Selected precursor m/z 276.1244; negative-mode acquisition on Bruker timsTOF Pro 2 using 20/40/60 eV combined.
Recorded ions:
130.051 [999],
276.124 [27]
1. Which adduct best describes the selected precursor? [M-H]-
2. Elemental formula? C15H19NO4
3. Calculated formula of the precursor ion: C15H18NO4-
4. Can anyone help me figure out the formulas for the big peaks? 130.051 C5H8NO3-
5. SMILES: Cc1ccc(C)c(CC(=O)N2CCOC(C(=O)O)C2)c1
